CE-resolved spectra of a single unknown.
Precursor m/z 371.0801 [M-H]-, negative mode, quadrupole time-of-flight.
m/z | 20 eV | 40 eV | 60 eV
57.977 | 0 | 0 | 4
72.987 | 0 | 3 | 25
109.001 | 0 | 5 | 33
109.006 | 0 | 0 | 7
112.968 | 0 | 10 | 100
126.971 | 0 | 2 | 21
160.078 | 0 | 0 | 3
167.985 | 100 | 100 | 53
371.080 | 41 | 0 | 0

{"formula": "C15H15F3N4O2S", "smiles": "COc1ccc(C(NC(=O)Nc2nnc(C(F)(F)F)s2)C2CC2)cc1"}
